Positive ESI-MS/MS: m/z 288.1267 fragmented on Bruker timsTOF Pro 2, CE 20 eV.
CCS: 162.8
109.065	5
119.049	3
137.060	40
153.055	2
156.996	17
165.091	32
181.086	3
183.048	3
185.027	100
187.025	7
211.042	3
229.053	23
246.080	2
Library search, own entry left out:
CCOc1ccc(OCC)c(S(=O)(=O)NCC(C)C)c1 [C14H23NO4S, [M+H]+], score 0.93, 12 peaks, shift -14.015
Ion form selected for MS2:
[M+H]+
Candidate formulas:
C13H21NO4S (+1.0 ppm), C10H20ClF2N3O2 (-6.2 ppm), C17H13N5 (+8.1 ppm), C13H18FNO5 (+8.8 ppm); 28 CHNOPSFCl formulas within 10 ppm
Determine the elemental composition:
C13H21NO4S
Give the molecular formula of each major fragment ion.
185.027 C8H9O3S+; 165.091 C10H13O2+; 137.060 C8H9O2+
2D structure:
CCOc1ccc(OCC)c(S(=O)(=O)NC(C)C)c1
Best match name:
2,5-diethoxy-N-(propan-2-yl)benzene-1-sulfonamide
